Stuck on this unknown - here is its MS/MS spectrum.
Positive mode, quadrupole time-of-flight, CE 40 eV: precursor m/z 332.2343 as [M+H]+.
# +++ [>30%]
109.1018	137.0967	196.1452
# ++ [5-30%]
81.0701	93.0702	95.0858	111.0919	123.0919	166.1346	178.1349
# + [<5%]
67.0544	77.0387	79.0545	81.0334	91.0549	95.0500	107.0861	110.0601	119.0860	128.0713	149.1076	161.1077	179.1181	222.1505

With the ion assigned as [M+H]+, the free molecule has mass 332.2343 - 1.0073 = 331.2270.
Mass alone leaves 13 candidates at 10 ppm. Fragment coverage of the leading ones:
C16H30FN3O3 -0.3 ppm, 92%
C17H34NO3P -1.8 ppm, 66%
C19H29N3O2 +3.2 ppm, 97%
C16H33N3O2S -7.0 ppm, 86%
C12H26FN9O +7.8 ppm, 95%
Scoring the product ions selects C19H29N3O2 (mass error +3.2 ppm, RDBE 7).
Major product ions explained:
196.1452 C10H18N3O+, loss of C9H12O
178.1349 C10H16N3+, loss of C9H14O2
166.1346 C9H16N3+, loss of C10H14O2
137.0967 C9H13O+, loss of C10H17N3O
109.1018 C8H13+, loss of C11H17N3O2
95.0858 C7H11+, loss of C12H19N3O2
93.0702 C7H9+, loss of C12H21N3O2
Bond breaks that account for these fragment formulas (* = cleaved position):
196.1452 *NC1CCOC1c1c(C)nn(C)c1C
137.0967 *C(=O)C=C1CCC(C)CC1
109.1018 *C=C1CCC(C)CC1
95.0858 *C=C1CCC(*)CC1
The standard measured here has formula C19H29N3O2 and structure N(C(=O)C=C1CCC(C)CC1)C1CCOC1c1c(C)nn(C)c1C.
